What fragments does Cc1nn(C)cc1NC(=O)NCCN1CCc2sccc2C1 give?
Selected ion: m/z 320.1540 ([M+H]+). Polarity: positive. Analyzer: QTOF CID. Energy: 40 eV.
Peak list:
73.0772 5 C3H9N2+, 99.0561 6 C4H7N2O+, 110.0724 7 C5H8N3+, 112.0879 4 C5H10N3+, 138.0670 23 C6H8N3O+, 166.0696 10 C9H12NS+, 181.1088 100 C8H13N4O+
CCS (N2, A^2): 180.4
